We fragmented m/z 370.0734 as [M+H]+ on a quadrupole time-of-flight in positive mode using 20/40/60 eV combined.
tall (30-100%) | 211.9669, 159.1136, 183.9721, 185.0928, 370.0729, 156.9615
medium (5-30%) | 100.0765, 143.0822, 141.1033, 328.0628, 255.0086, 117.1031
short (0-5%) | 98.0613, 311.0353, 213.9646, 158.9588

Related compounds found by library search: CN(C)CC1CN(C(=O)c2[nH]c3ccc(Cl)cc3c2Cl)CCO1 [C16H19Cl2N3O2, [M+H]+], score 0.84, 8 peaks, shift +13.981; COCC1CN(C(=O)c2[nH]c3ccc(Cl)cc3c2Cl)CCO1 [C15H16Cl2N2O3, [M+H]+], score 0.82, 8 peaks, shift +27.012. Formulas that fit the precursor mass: C11H10F2N9O2P (-0.5 ppm), C16H17Cl2N3O3 (+3.9 ppm), C11H14ClF6N3O2 (-4.7 ppm), C10H18Cl2N7O2P (+6.7 ppm), C16H12N5O4P (+9.3 ppm); 138 CHNOPSFCl formulas within 10 ppm. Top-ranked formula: C16H17Cl2N3O3. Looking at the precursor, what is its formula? C16H18Cl2N3O3+. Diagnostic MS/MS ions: 100.0765 = methylene-morpholinium. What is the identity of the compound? N-{[4-(3,5-dichloro-1H-indole-2-carbonyl)morpholin-2-yl]methyl}acetamide. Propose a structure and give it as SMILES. Clc1ccc2[nH]c(C(=O)N3CCOC(CNC(C)=O)C3)c(Cl)c2c1.
